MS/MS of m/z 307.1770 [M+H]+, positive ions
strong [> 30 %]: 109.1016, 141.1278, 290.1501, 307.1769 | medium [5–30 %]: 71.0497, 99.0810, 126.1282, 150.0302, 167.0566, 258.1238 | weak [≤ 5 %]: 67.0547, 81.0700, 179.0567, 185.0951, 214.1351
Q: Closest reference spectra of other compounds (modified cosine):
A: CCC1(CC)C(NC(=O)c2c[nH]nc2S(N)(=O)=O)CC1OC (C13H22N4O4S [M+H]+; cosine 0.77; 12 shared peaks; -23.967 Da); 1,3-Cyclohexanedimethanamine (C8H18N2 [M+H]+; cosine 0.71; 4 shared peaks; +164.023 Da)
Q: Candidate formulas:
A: C15H22N4O3 (+1.7 ppm), C15H30O2S2 (+3.3 ppm), C10H22F4N4O2 (+6.0 ppm); 15 CHNOPSFCl formulas within 10 ppm
Q: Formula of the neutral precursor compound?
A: C15H22N4O3
Q: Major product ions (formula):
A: 290.1501 C15H20N3O3+, 141.1278 C9H17O+, 109.1016 C8H13+
Q: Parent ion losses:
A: H3N (ammonia) to 290.1501
Q: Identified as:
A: N2-(2,2-diethyl-3-methoxycyclobutyl)pyrazine-2,3-dicarboxamide
Q: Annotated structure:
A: CCC1(CC)C(NC(=O)c2nccnc2C(N)=O)CC1OC
Q: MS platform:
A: Bruker timsTOF Pro 2
Q: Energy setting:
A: 20 eV
Q: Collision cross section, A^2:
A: 173.9
